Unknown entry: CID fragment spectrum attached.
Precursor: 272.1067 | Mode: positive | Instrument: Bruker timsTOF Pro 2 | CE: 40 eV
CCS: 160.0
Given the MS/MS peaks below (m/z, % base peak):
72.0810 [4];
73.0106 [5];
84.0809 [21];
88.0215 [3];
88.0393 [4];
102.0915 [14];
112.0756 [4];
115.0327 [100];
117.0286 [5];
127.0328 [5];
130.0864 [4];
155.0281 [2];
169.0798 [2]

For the [M+H]+ case the neutral comes to 272.1067 - 1.0073 = 271.0994 Da.
The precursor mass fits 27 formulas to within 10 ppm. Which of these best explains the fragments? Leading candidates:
C11H17N3O3S +1.3 ppm, 97%
C8H18FN3O4S -2.9 ppm, 91%
C7H16F2N5O2P -5.7 ppm, 91%
Top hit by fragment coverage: C11H17N3O3S [+1.3 ppm, RDBE 5]
Assigned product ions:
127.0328 C5H7N2S+, loss of C6H11NO3
115.0327 C4H7N2S+, loss of C7H11NO3
112.0756 C6H10NO+, loss of C5H8N2O2S
102.0915 C5H12NO+, loss of C6H6N2O2S
84.0809 C5H10N+, loss of C6H8N2O3S
Match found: C11H17N3O3S / CCCC(NCC(=O)Nc1nc(C)cs1)C(=O)O
